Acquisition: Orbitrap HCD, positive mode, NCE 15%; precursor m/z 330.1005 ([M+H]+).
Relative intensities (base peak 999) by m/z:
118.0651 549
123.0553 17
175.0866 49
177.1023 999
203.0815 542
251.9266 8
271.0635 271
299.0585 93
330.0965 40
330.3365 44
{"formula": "C17H16ClN3O2", "fragments": "299.0585 C16H12ClN2O2+; 271.0635 C15H12ClN2O+; 203.0815 C11H11N2O2+; 177.1023 C10H13N2O+; 175.0866 C10H11N2O+; 118.0651 C8H8N+", "smiles": "CNC(=O)C1Cc2ccccc2N1C(=O)Nc1ccccc1Cl"}
